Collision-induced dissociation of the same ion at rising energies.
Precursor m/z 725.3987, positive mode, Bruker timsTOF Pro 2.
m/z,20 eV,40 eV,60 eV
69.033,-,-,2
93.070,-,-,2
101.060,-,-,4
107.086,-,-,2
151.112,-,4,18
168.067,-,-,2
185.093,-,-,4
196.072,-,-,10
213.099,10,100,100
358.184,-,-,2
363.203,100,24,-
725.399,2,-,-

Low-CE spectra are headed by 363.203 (C18H27N4O4+); high-CE spectra are headed by 213.099 (C8H13N4O3+).
1. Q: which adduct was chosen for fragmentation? [2M+H]+
2. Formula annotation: C18H26N4O4
3. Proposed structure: COC1COCC1n1cc(C(=O)NC23CC4CC(CC(O)(C4)C2)C3)nn1
